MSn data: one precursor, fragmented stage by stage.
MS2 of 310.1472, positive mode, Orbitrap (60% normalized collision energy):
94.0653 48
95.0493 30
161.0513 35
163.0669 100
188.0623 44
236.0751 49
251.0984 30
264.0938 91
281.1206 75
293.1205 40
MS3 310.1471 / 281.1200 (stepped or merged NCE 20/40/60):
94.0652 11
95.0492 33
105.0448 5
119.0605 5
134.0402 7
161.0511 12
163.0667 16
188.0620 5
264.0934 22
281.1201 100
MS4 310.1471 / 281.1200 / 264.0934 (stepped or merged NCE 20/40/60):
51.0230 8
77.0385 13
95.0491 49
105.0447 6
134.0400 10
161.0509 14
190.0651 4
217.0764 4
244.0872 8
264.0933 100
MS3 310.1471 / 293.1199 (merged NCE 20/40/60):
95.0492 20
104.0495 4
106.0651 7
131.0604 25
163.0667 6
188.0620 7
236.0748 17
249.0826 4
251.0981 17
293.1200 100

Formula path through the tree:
C17H17FN5+, minus CH3N gives C16H14FN4+, minus H3N gives C16H11FN3+
C17H17FN5+, minus H3N gives C17H14FN4+
{"adduct": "[M+H]+", "formula": "C17H16FN5", "class": "Benzene and substituted derivatives / Phenylmethylamines", "smiles": "c1nc(Nc2ccc(CN)cc2)nc(Nc2ccccc2)c1F"}
